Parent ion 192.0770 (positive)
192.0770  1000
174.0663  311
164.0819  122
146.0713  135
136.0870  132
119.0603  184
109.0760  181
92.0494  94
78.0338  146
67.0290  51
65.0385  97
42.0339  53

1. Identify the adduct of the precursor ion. [M+H]+
2. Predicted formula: C9H9N3O2
3. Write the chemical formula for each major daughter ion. 174.0663 C9H8N3O+, 164.0819 C8H10N3O+, 146.0713 C8H8N3+
4. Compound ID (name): 5,7-dimethylpyrazolo[1,5-a]pyrimidine-3-carboxylic acid
5. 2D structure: c1(C)cc(C)nc2c(C(=O)O)cnn12
6. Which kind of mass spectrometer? Orbitrap ID-X, MSn scans merged into one pseudo-MS2
7. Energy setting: NCE 20/40/60 merged
